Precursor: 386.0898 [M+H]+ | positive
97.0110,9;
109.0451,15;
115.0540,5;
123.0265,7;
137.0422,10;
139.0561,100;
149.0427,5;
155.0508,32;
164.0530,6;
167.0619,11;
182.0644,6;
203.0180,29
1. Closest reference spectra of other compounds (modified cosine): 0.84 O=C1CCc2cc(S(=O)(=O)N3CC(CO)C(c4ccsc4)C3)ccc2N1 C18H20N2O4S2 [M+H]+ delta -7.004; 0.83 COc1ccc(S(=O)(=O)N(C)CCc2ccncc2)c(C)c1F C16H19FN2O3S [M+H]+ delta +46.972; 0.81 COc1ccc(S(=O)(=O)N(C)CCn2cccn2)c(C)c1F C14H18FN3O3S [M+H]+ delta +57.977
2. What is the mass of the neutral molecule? 385.0818
3. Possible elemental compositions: C17H20FNO4S2 (+1.9 ppm), C12H15N7O6S (+5.4 ppm), C10H12F5N9S (-8.1 ppm), C13H22F2N3O2PS2 (-8.8 ppm); 160 CHNOPSFCl formulas within 10 ppm
4. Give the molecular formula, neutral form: C17H20FNO4S2
5. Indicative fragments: 109.0451 = fluorobenzyl
6. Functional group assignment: alcohol, methoxy, sulfonamide, benzene ring, pyrrolidine, thiophene, aryl fluoride
7. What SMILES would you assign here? COc1ccc(S(=O)(=O)N2CC(CO)C(c3ccsc3)C2)c(C)c1F
8. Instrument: Bruker timsTOF Pro 2
9. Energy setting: 40 eV
10. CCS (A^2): 183.9
